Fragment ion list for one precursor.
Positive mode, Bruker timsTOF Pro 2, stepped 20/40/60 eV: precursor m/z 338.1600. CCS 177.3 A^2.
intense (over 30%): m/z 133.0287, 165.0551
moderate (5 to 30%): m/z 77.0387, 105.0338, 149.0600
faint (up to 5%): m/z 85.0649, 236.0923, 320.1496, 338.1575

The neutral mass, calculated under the [M+H]+ assumption, is 338.1600 - 1.0073 = 337.1527 Da.
Accurate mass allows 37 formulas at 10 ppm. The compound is C17H23NO6 (+0.6 ppm, 7 rings plus double bonds).
The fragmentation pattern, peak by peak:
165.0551 C9H9O3+, loss of C8H15NO3
149.0600 C9H9O2+, loss of C8H15NO4
133.0287 C8H5O2+, loss of C9H19NO4
105.0338 C7H5O+, loss of C10H19NO5; benzoyl
77.0387 C6H5+, loss of C11H19NO6; phenyl
This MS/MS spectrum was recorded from COc1ccc(CNC(=O)C(C)OCC2CCCO2)cc1C(=O)O, which has the formula C17H23NO6.
Note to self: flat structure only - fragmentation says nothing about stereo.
